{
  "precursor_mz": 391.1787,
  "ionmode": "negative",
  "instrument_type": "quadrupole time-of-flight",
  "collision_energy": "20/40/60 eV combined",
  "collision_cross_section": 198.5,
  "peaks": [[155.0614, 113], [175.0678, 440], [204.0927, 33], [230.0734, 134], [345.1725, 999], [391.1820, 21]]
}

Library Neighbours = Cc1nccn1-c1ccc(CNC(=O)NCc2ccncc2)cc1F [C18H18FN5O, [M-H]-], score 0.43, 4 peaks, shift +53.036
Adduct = [M+HCOO]-
Candidate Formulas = C18H23FN4O2 (0.0 ppm), C18H32ClO2P (-6.8 ppm), C20H26O5 (+7.1 ppm), C18H28F2O2S (+7.8 ppm); 42 CHNOPSFCl formulas within 10 ppm
Formula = C18H23FN4O2
Fragments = 345.1725 C18H22FN4O2-; 230.0734 C12H9FN3O-; 204.0927 C11H11FN3-; 175.0678 C10H8FN2-; 155.0614 C10H7N2-
Neutral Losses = CH2O2 (formic acid from the adduct) to 345.1725
Groups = urea; benzene ring; imidazole; aryl fluoride
Smiles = Cc1nccn1-c1ccc(CNC(=O)NC(C)C2CCCO2)cc1F
